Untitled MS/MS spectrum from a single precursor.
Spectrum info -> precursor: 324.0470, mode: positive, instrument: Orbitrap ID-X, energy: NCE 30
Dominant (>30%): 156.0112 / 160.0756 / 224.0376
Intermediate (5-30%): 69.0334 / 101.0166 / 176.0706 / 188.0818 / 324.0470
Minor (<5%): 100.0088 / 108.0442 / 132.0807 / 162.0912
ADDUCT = [M+H]+
FORMULA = C13H13N3O3S2
SMILES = O=C(Nc1ccc(S(=O)(=O)Nc2nccs2)cc1)C1CC1
NAME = N-[4-(1,3-thiazol-2-ylsulfamoyl)phenyl]cyclopropanecarboxamide
